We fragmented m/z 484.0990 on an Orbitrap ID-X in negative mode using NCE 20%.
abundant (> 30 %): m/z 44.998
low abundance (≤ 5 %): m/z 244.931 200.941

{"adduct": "[M+HCOO]-", "formula": "C21H22BrN5O", "precursor_ion": "C22H23BrN5O3-", "rdbe": "13", "smiles": "NC(=O)C1CCN(c2nnc(-c3cccc(Br)c3)n2Cc2ccccc2)CC1", "name": "1-[4-benzyl-5-(3-bromophenyl)-4H-1,2,4-triazol-3-yl]piperidine-4-carboxamide"}
